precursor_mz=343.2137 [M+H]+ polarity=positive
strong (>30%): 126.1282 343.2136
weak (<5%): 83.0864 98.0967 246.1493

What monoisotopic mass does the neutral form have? 342.2056
From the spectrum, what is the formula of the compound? C19H26N4O2
Peak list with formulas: 126.1282 C8H16N+
Any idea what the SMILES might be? CC1CCCCN1CCOc1ccccc1C(=O)Nc1cnn(C)c1
MS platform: Bruker timsTOF Pro 2
CE: 20/40/60 eV combined
CCS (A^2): 180.7
